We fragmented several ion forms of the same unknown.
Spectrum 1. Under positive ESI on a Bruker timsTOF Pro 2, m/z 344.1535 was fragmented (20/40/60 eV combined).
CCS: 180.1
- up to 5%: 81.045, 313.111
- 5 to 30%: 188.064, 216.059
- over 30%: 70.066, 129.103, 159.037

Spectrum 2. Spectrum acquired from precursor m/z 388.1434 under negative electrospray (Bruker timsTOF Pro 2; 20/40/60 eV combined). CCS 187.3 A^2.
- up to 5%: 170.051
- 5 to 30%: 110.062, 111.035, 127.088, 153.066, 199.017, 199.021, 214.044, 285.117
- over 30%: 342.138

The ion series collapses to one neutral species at 343.1462 from 344.1535 as [M+H]+, 343.1452 from 388.1434 as [M+HCOO]-.
Elemental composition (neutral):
C14H19F2N5O3
Annotate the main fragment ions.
from the [M+HCOO]- precursor, 342.138 C14H18F2N5O3-, 285.117 C12H15F2N4O2-, 153.066 C7H9N2O2-, 111.035 C5H4FN2-, 110.062 C6H8NO-
Tentative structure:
CNC(=O)C1CCCN1C(=O)CNC(=O)c1cc(C(F)F)n(C)n1
